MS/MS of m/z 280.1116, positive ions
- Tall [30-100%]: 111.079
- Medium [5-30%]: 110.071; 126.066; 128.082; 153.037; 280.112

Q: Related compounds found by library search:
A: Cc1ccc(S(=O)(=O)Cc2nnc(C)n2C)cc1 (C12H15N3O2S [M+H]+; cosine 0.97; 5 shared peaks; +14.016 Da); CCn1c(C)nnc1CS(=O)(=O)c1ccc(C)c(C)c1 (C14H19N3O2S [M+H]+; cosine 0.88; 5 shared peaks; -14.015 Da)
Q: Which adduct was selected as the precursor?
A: [M+H]+
Q: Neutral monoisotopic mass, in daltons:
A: 279.1041
Q: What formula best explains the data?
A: C13H17N3O2S
Q: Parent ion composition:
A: C13H18N3O2S+
Q: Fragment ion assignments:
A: 153.037 C8H9OS+; 111.079 C5H9N3+; 110.071 C5H8N3+
Q: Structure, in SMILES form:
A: Cc1ccc(S(=O)(=O)Cc2nnc(C)n2C)cc1C
Q: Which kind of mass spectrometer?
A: Orbitrap ID-X
Q: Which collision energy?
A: 30% (normalized)
